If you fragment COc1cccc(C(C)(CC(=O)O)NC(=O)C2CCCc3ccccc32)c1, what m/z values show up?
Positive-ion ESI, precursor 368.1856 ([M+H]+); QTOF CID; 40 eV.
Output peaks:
91.055, 12 C7H7+
117.071, 3 C9H9+
119.086, 2 C9H11+
130.067, 3 C9H8N+
131.086, 100 C10H11+
147.081, 33 C10H11O+
150.091, 2 C9H12NO+
151.076, 17 C9H11O2+
158.097, 4 C11H12N+
175.076, 8 C11H11O2+
176.108, 35 C11H14NO+
CCS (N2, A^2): 185.2
